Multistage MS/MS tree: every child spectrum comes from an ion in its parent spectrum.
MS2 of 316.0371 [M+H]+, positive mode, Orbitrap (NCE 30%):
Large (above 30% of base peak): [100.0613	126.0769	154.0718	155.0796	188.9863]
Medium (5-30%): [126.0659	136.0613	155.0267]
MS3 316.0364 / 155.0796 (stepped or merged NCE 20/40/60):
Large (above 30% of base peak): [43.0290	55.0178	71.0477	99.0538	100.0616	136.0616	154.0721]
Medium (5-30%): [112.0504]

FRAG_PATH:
C11H12Cl2N5O2+, minus C6H3Cl2O gives C5H9N5O+
{"formula": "C11H11Cl2N5O2", "smiles": "CC(Oc1ccc(Cl)cc1Cl)C(=O)Nc1nnn(C)n1"}
